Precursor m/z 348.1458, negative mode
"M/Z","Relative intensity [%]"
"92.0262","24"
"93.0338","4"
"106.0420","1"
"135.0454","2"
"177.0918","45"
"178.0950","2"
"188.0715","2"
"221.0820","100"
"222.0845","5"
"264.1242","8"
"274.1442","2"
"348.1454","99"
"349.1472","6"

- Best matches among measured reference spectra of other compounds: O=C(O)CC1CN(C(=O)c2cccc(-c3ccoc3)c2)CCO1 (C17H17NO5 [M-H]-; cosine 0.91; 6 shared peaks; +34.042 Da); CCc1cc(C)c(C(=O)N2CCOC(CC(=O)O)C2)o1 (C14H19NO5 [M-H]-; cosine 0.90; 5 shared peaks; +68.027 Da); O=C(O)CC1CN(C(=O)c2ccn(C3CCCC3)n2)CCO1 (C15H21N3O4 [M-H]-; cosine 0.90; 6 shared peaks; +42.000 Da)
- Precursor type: [M-H]-
- Assigned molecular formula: C18H23NO6
- Molecular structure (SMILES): O=C(O)CC1CN(C(=O)c2cccc(OCC3CCCO3)c2)CCO1
- Instrument: Bruker timsTOF Pro 2
- Collision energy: 20/40/60 eV combined
- Collision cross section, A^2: 181.8
